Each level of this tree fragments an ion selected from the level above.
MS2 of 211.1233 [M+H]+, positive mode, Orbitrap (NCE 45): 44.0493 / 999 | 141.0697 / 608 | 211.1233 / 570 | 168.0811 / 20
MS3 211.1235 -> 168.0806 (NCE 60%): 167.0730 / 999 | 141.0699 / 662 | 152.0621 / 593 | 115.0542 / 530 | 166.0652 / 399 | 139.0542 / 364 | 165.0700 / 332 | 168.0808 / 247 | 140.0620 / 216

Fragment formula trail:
C14H15N2+ -(C2H5N)-> C12H10N+
FORMULA	C14H14N2
NAME	naphazoline
SMILES	c1ccc2c(CC3=NCCN3)cccc2c1
